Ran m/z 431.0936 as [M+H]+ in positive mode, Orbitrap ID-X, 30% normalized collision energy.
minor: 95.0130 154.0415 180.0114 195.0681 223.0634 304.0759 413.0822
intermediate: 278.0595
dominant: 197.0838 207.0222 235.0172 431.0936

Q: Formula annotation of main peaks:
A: 278.0595 C12H12N3O3S+, 235.0172 C10H7N2O3S+, 223.0634 C11H12ClN2O+, 207.0222 C9H7N2O2S+, 197.0838 C10H14ClN2+
Q: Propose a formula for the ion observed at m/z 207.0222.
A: C9H7N2O2S+
Q: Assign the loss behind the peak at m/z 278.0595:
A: C8H8ClN
Q: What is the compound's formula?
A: C20H19ClN4O3S
Q: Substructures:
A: amide; aniline nitrogen; benzene ring; piperazine; furan; thiazole; aryl chloride
Q: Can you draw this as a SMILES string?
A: O=C(Nc1nc(CC(=O)N2CCN(c3cccc(Cl)c3)CC2)cs1)c1ccco1
